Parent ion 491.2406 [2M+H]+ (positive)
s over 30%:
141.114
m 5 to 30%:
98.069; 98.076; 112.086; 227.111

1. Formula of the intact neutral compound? C13H15N3O2
2. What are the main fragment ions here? 98.069 C4H8N3+
3. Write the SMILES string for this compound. CCOc1ccccc1NC(=O)c1cc(C)n[nH]1
4. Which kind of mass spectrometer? Bruker timsTOF Pro 2
5. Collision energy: 40 eV
6. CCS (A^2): 205.5
